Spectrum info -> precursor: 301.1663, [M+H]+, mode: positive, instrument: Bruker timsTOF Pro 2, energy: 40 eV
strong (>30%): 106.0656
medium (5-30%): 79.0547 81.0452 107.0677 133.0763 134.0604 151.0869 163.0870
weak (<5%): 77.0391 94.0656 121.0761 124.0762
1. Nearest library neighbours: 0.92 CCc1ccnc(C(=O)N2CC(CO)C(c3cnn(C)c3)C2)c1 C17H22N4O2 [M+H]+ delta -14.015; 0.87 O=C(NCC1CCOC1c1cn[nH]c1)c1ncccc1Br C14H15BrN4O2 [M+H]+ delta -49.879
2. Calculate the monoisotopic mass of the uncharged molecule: 300.1586
3. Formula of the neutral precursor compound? C16H20N4O2
4. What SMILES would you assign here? Cc1ccc(C(=O)NCC2CCOC2c2cn[nH]c2)nc1C
